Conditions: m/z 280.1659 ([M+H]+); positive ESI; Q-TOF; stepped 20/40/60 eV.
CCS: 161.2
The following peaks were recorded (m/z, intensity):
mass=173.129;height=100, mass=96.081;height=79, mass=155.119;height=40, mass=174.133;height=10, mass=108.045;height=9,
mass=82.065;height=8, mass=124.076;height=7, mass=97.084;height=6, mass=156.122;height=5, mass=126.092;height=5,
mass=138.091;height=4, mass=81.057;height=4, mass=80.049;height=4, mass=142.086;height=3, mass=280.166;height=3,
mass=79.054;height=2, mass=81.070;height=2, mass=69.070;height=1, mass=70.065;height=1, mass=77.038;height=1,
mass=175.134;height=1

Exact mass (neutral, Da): 279.1583
Which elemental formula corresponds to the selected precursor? C14H22N3O3+
Annotate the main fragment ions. 173.129 C8H17N2O2+; 155.119 C8H15N2O+; 138.091 C8H12NO+; 126.092 C7H12NO+; 124.076 C7H10NO+; 108.045 C6H6NO+; 96.081 C6H10N+; 82.065 C5H8N+
m/z 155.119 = C8H15N2O+
The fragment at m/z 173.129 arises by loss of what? C6H5NO
From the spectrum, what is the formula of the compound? C14H21N3O3
rdbe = 6
Which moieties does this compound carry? amide, alcohol, piperidine
In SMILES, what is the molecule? CNC(=O)CC1(O)CCCN(C(=O)c2[nH]ccc2C)C1
